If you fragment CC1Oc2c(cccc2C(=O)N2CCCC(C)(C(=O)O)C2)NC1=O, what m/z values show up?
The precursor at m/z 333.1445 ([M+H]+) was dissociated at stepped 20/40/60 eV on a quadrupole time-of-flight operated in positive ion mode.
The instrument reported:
190.0512  100%
162.0560  22%
333.1453  20%
287.1398  19%
136.0401  9%
172.0401  7%
315.1349  6%
119.0497  5%
106.0656  4%
144.0451  3%
91.0548  3%
134.0609  2%
